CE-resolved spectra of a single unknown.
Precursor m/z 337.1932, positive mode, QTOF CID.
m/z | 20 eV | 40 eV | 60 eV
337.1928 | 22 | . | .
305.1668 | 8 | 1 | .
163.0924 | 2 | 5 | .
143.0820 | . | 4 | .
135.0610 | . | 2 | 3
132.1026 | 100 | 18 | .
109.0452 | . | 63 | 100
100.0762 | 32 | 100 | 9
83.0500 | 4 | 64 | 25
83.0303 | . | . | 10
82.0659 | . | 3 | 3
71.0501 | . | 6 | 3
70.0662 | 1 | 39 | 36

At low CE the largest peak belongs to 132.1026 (C6H14NO2+); by high CE, 109.0452 (C7H6F+) is largest.
1. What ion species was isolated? [M+H]+
2. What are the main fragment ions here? 132.1026 C6H14NO2+; 109.0452 C7H6F+; 100.0762 C5H10NO+; 83.0500 C5H7O+; 70.0662 C4H8N+
3. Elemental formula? C18H25FN2O3
4. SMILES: COC1CCOCC1NC(=O)NCC1(c2ccc(F)cc2)CCC1
